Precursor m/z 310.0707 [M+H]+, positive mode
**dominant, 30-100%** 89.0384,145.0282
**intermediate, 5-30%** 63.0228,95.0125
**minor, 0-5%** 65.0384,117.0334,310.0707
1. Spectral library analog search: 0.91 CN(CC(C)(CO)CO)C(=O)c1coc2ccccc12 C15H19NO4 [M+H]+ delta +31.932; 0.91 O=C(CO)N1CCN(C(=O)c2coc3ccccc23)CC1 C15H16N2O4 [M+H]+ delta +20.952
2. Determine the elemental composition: C17H11NO5
3. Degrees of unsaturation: 13
4. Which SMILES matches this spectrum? O=C(OCc1cc(-c2ccco2)on1)c1cc2ccccc2o1
5. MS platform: Orbitrap ID-X, MSn scans merged into one pseudo-MS2
6. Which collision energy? NCE 15/20/40/60 merged
